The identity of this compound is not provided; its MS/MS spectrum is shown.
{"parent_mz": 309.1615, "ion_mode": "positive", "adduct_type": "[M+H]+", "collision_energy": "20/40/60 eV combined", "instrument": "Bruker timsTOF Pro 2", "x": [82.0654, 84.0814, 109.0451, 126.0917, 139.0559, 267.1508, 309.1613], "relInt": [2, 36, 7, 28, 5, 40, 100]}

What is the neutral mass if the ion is [M+H]+? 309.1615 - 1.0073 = 308.1542 Da.
Mass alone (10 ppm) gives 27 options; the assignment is C16H21FN2O3, error +2.0 ppm, RDBE 7.
Observed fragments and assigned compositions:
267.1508 C14H20FN2O2+, loss of ketene (C2H2O)
139.0559 C8H8FO+, loss of C8H14N2O2
126.0917 C7H12NO+, loss of C9H10FNO2
109.0451 C7H6F+, loss of C9H16N2O3; fluorobenzyl
84.0814 C5H10N+, loss of C11H12FNO3; tetrahydropyridinium (piperidine type)
Suggested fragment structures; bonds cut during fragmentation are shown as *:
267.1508 *N1CCC(NC(=O)COc2ccc(C)c(F)c2)CC1
139.0559 *COc1ccc(C)c(F)c1
126.0917 *C1CCN(C(C)=O)CC1
109.0451 *c1ccc(C)c(F)c1
Identified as CC(=O)N1CCC(NC(=O)COc2ccc(C)c(F)c2)CC1 (molecular formula C16H21FN2O3).
